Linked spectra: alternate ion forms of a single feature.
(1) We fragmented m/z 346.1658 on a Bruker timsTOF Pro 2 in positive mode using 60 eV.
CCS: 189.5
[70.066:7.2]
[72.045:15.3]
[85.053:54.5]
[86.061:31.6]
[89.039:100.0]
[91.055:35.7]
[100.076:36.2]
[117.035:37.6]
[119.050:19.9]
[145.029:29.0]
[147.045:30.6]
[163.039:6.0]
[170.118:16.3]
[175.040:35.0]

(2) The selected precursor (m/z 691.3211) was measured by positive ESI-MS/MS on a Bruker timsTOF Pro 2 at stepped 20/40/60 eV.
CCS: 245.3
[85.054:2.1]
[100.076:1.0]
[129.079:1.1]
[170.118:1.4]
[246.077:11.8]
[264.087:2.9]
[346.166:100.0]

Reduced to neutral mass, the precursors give 345.1585 from 346.1658 as [M+H]+, 345.1569 from 691.3211 as [2M+H]+.
Q: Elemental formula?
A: C19H23NO5
Q: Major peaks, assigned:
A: from the [M+H]+ precursor, 175.040 C10H7O3+; 117.035 C8H5O+; 100.076 C5H10NO+; 86.061 C4H8NO+; 85.053 C4H7NO+
Q: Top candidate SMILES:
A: CC(C)CC1COCCN1C(=O)COc1ccc2ccc(=O)oc2c1
